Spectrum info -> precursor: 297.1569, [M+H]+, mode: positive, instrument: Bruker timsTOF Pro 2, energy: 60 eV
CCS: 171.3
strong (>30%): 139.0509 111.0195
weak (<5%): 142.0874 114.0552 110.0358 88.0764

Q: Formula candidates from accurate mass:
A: C13H20N4O4 (+3.9 ppm), C12H24O8 (+8.5 ppm), C14H21FN4S (+8.5 ppm); 22 CHNOPSFCl formulas within 10 ppm
Q: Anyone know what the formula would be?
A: C13H20N4O4
Q: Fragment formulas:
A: 139.0509 C6H7N2O2+; 111.0195 C4H3N2O2+; 88.0764 C4H10NO+
Q: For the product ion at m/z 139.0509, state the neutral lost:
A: C7H14N2O2
Q: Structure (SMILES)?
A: CCOc1cc(C(=O)NCCC(=O)N2CCOCC2)n[nH]1
